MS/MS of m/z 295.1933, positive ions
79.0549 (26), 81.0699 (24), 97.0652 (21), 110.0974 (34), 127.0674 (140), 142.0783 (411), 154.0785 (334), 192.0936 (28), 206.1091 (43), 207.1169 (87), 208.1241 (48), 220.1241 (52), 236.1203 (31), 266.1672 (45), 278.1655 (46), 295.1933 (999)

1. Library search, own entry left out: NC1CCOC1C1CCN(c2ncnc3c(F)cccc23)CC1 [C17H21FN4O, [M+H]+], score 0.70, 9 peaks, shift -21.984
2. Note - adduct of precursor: [M+H]+
3. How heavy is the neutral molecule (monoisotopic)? 294.1856
4. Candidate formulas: C15H23FN4O (+1.5 ppm), C14H30O4S (-1.6 ppm), C15H31FS2 (+3.1 ppm), C14H27FO5 (+6.0 ppm), C12H27FN4OS (-10.0 ppm); 15 CHNOPSFCl formulas within 10 ppm
5. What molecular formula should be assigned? C15H23FN4O
6. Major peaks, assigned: 220.1241 C12H15FN3+, 208.1241 C11H15FN3+, 154.0785 C7H9FN3+, 142.0783 C6H9FN3+, 127.0674 C6H8FN2+
7. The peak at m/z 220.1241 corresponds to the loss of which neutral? C3H9NO
8. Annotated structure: Cc1nc(C)c(F)c(N2CC(CN)C3(CCOCC3)C2)n1
9. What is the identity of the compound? 1-[2-(5-fluoro-2,6-dimethylpyrimidin-4-yl)-8-oxa-2-azaspiro[4.5]decan-4-yl]methanamine
10. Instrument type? Bruker timsTOF Pro 2
11. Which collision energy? 40 eV
12. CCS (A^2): 171.1
